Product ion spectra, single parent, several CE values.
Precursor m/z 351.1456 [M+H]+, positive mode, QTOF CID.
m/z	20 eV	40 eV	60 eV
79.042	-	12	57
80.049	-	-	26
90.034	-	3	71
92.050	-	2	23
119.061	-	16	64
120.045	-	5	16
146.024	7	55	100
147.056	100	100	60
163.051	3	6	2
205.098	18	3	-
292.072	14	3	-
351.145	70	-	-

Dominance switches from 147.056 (C8H7N2O+) to 146.024 (C8H4NO2+) across the collision energy range.
Fragments	292.072 C16H10N3O3+, 205.098 C11H13N2O2+, 147.056 C8H7N2O+, 146.024 C8H4NO2+, 120.045 C7H6NO+, 119.061 C7H7N2+, 92.050 C6H6N+, 90.034 C6H4N+
Formula	C19H18N4O3
Smiles	CCCNC(=O)c1ccccc1NC(=O)c1cc(-c2ccncc2)on1
